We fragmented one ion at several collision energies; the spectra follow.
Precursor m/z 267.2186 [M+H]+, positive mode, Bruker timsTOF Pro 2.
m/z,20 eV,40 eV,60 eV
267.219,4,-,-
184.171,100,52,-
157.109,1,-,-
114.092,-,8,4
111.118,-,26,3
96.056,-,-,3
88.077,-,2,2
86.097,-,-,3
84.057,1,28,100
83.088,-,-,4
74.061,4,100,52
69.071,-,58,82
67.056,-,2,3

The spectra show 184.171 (C11H22NO+) as the strongest signal at low energy, with 84.057 (C3H6N3+) taking its place at high energy.
Dominant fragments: 184.171 C11H22NO+; 111.118 C8H15+; 84.057 C3H6N3+; 74.061 C3H8NO+; 69.071 C5H9+. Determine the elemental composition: C14H26N4O. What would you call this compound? 2-[(4-ethylcyclohexyl)[(1-methyl-1H-1,2,4-triazol-5-yl)methyl]amino]ethan-1-ol. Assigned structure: C1CC(N(CCO)Cc2ncnn2C)CCC1CC.
